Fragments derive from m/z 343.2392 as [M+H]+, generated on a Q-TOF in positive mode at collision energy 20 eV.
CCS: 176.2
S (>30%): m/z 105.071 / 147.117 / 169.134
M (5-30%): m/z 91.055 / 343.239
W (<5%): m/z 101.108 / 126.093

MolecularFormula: C21H30N2O2. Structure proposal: CCC(CC)(C(=O)N1CCCN(C(=O)C2CC2)CC1)c1ccccc1.
